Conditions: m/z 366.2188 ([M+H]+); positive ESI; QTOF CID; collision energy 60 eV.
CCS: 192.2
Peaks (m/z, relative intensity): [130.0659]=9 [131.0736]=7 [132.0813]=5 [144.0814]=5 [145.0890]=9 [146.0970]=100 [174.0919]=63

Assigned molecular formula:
C22H27N3O2
Title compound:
N,N-dimethyl-2-{[(1-methyl-2-oxo-1,2,3,4-tetrahydroquinolin-6-yl)methyl]amino}-3-phenylpropanamide
What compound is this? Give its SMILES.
CN(C)C(=O)C(Cc1ccccc1)NCc1ccc2c(c1)CCC(=O)N2C
